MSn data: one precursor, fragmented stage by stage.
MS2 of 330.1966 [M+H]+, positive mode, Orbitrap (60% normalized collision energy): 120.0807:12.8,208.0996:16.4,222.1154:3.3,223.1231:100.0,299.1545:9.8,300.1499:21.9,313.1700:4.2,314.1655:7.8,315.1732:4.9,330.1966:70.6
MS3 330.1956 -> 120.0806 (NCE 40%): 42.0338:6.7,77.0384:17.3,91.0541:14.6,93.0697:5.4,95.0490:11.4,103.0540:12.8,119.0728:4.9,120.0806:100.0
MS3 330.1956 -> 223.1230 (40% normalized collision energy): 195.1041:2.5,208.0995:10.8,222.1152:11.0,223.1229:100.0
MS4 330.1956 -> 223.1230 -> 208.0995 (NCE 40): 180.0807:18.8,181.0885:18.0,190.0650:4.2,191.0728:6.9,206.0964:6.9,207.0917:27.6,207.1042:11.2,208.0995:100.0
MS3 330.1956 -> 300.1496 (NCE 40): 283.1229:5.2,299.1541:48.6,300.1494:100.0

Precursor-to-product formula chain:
C22H24N3+ -(C14H14N2)-> C8H10N+
C22H24N3+ -(C7H9N)-> C15H15N2+ -(CH3)-> C14H12N2+
C22H24N3+ -(C2H6)-> C20H18N3+
What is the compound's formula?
C22H23N3
Structural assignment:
c1(C(=C2C=CC(=N)C(C)=C2)c2ccc(N)c(C)c2)ccc(N)c(C)c1
Exam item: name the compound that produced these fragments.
new fuchsin free base
